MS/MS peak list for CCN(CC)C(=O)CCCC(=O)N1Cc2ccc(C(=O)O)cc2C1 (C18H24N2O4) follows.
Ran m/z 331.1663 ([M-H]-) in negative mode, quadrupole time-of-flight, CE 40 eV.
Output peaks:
{"mzs": [86.0614,91.0555,98.0613,112.0761,114.0915,116.0502,118.0660,140.0722,142.0648,160.0762,170.0975,241.1350], "intensities": [100,6,79,22,9,84,39,74,5,44,7,23], "assignment": ["C4H8NO-","C7H7-","C5H8NO-","C6H10NO-","C6H12NO-","C8H6N-","C8H8N-","C7H10NO2-","C10H8N-","C10H10NO-","C12H12N-","C15H17N2O-"]}
